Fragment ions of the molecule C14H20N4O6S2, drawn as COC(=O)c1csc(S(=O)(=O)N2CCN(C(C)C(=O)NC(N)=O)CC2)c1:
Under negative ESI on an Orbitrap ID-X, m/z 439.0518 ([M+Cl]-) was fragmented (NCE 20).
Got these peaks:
x=403.077 y=999 (C14H19N4O6S2-); x=360.072 y=275; x=41.998 y=173 (CNO-)
